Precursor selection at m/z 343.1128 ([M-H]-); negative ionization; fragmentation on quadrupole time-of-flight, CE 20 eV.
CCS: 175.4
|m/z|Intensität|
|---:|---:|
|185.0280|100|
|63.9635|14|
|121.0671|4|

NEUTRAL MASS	344.1195
PRECURSOR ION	C18H19N2O3S-
FRAGMENTS	185.0280 C8H9O3S-, 121.0671 C8H9O-, 63.9635 O2S-
FORMULA	C18H20N2O3S
RDBE	10
GROUPS	methoxy, aniline nitrogen, sulfonamide, benzene ring, indole
SMILES	CCN(c1ccc2[nH]ccc2c1)S(=O)(=O)Cc1cccc(OC)c1
